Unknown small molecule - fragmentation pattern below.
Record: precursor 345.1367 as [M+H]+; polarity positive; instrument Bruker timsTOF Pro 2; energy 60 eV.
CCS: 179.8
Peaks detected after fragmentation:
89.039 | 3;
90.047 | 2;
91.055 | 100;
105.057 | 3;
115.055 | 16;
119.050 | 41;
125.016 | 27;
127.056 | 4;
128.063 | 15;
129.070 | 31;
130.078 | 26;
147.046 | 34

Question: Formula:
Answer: C19H21ClN2O2
Question: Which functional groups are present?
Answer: amide, alcohol, primary amine, benzene ring, pyrrolidine, aryl chloride
Question: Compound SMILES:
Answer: NC(CO)c1cccc(C(=O)N2CCCC2c2ccc(Cl)cc2)c1
